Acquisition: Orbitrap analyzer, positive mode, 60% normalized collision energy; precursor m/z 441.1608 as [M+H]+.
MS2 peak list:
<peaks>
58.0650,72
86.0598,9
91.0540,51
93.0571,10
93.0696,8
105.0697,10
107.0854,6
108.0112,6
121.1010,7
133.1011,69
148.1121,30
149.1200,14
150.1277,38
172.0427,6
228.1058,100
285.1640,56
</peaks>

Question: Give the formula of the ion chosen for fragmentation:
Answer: C21H30ClN2O4S+
Question: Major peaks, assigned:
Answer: 228.1058 C11H18NO2S+, 133.1011 C10H13+, 58.0650 C3H8N+
Question: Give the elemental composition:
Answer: C21H29ClN2O4S
Question: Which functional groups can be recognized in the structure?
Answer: amide; sulfonamide; benzene ring; aryl chloride
Question: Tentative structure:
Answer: CC(C)(Oc1ccc(Cl)cc1)C(=O)NC1C2CC3CC1CC(NS(C)(=O)=O)(C3)C2
